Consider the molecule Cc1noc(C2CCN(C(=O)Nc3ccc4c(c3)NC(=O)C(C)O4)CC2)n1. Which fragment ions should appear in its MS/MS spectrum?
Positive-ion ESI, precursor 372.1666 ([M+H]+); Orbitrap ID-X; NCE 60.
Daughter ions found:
strong (>30%): 67.0540 69.0445 84.0805 94.0649
medium (5-30%): 56.0493 82.0649 95.0489 151.0867
